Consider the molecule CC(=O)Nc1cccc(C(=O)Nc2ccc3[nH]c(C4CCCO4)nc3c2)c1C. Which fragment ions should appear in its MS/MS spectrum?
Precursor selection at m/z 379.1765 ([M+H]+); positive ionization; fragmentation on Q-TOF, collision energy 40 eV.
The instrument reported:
- ABUNDANT, above 30% of base peak: 176.071 [C10H10NO2+]	361.167 [C21H21N4O2+]	134.061 [C8H8NO+]	379.177 [C21H23N4O3+]
- LESS ABUNDANT, 5-30%: 337.167 [C19H21N4O2+]	319.156 [C19H19N4O+]	148.076 [C9H10NO+]	349.166 [C20H21N4O2+]	158.061 [C10H8NO+]	343.155 [C21H19N4O+]	267.124 [C15H15N4O+]	150.092 [C9H12NO+]
CCS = 188.2
